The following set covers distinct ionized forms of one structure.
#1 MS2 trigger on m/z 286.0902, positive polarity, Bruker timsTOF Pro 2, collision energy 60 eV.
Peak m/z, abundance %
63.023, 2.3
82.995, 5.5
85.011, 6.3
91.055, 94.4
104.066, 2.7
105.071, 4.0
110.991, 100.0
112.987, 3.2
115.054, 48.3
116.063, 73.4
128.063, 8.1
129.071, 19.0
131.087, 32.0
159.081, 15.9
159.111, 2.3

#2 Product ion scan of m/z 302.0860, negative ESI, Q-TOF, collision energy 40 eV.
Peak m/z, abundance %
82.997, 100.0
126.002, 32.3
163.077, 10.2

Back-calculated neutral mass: 303.0935 from 286.0902 as [M+H-H2O]+; 303.0933 from 302.0860 as [M-H]-.
{"formula": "C16H17NO3S", "fragments": "from the [M+H-H2O]+ precursor, 131.087 C10H11+; 116.063 C9H8+; 115.054 C9H7+; 110.991 C5H3OS+; 91.055 C7H7+", "name": "2-[(3-methylphenyl)methyl]-3-[(thiophen-2-yl)formamido]propanoic acid", "smiles": "c1ccc(CC(CNC(=O)c2cccs2)C(=O)O)cc1C"}
